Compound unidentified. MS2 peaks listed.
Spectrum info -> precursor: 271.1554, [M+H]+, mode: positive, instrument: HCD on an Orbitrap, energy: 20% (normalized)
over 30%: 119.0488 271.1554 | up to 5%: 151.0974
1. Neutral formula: C15H18N4O
2. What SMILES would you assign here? Cc1nc(C2CCN(C(=O)c3ccccc3C)C2)n[nH]1
